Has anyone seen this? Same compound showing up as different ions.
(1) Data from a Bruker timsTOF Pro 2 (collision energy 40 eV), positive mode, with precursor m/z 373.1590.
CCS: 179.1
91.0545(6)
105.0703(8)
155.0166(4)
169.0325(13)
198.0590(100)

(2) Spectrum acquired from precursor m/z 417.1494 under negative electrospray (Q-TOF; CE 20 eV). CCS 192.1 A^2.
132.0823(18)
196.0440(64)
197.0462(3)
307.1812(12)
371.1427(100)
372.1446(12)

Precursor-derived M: 372.1517 from 373.1590 as [M+H]+, 372.1512 from 417.1494 as [M+HCOO]-.
Question: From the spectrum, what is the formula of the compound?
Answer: C20H24N2O3S
Question: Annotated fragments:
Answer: from the [M+HCOO]- precursor, 371.1427 C20H23N2O3S-; 307.1812 C20H23N2O-; 196.0440 C9H10NO2S-; 132.0823 C9H10N-
Question: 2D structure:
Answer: Cc1ccccc1CC(C)NC(=O)N1CCS(=O)(=O)c2ccccc2C1
